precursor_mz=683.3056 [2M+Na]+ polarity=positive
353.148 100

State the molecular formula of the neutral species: C18H22N2O4
Major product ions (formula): 353.148 C18H22N2NaO4+
Anyone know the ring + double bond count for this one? 9
MS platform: Bruker timsTOF Pro 2
Energy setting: 40 eV
Collision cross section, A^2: 259.8
